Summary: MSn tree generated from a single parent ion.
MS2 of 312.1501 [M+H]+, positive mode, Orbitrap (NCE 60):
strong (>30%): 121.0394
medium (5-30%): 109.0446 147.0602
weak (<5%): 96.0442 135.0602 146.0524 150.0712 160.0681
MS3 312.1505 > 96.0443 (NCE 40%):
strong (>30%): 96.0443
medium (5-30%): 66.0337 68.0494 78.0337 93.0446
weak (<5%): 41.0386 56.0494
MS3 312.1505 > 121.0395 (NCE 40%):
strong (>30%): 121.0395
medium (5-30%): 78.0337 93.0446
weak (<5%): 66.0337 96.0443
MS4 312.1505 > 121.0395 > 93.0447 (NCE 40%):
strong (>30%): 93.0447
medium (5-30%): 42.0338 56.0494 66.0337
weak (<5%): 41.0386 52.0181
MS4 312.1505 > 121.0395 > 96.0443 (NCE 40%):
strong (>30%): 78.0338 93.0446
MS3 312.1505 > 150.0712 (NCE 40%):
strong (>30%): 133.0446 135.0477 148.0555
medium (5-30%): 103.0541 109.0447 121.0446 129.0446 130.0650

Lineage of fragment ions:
C18H19FN3O+ -(C13H13FN2)-> C5H6NO+
C18H19FN3O+ -(C12H14FN)-> C6H5N2O+ -(CO)-> C5H5N2+
{"formula": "C18H18FN3O", "smiles": "O=C(Nc1ccncc1)N1CCC(=Cc2ccccc2F)CC1"}
